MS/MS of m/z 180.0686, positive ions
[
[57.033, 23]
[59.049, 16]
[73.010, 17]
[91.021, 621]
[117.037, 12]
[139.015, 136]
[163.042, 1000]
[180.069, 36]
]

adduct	[M+H]+
candidate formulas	C6H13NO3S (-1.6 ppm), C4H7F2N5O (-3.0 ppm), C7H6FN5 (+3.4 ppm)
formula	C6H13NO3S
fragments	163.042 C6H11O3S+; 91.021 C3H7OS+
neutral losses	H3N (ammonia) to 163.042
name	Fudosteine
smiles	NC(CSCCCO)C(=O)O
instrument	Orbitrap ID-X
collision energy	15% (normalized)
